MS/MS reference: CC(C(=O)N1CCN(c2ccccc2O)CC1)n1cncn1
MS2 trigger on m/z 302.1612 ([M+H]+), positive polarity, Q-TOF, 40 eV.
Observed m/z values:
205.1338 (20), 177.1027 (100), 176.0951 (73), 148.0763 (44), 136.0766 (24), 134.0607 (13), 132.0458 (32), 122.0609 (66), 120.0454 (32), 96.0564 (16), 84.0810 (23)
